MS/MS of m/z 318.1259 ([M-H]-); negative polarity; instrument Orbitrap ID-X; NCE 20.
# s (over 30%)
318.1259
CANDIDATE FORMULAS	C16H18FN3O3 (-0.1 ppm), C11H19ClFN7O (+2.5 ppm), C10H19FN7O2P (+3.1 ppm), C13H19F2N3O4 (-3.7 ppm); 21 CHNOPSFCl formulas within 5 ppm
FORMULA	C16H18FN3O3
PRECURSOR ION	C16H17FN3O3-
